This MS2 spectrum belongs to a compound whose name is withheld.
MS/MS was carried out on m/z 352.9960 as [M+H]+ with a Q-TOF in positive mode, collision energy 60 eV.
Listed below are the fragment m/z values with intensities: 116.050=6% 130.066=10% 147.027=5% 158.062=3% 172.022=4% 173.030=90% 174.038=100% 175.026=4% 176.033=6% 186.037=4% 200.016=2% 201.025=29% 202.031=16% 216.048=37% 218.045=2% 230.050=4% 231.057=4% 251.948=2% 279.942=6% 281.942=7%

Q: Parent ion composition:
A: C14H14BrN2O2S+
Q: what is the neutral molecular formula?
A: C14H13BrN2O2S
Q: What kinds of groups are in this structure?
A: amide, methoxy, benzene ring, thiazole, aryl bromide
Q: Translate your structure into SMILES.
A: CNC(=O)c1cnc(C=Cc2ccc(OC)c(Br)c2)s1
